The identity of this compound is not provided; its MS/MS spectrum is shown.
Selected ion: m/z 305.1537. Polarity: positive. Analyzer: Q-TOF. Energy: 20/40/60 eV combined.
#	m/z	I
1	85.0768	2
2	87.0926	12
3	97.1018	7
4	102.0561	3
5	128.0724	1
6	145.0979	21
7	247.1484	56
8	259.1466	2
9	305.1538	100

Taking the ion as [M+H]+, the neutral mass is 305.1537 - 1.0073 = 304.1464 Da.
With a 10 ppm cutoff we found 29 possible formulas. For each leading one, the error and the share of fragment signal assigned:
C11H18F2N6O2 +1.6 ppm, 100%
C13H24N2O4S +2.5 ppm, 100%
C13H21FN2O5 +9.8 ppm, 100%
Fragment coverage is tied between C13H24N2O4S and C11H18F2N6O2; the assignment is C13H24N2O4S (+2.5 ppm, RDBE 3).
Explaining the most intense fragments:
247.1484 C11H23N2O2S+, loss of C2H2O2
145.0979 C6H13N2O2+, loss of C7H12O2S
102.0561 C4H8NO2+, loss of C9H17NO2S
97.1018 C7H13+, loss of C6H12N2O4S
87.0926 C4H11N2+, loss of C9H14O4S
Fragment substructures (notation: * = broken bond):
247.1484 *N1CCN(S(=O)(=O)CC2CCCCC2)CC1
145.0979 *N1CCN(C(=O)CO)CC1
97.1018 *CC1CCCCC1
87.0926 *N1CCN(*)CC1
The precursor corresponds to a C13H24N2O4S species with structure O=C(CO)N1CCN(S(=O)(=O)CC2CCCCC2)CC1.
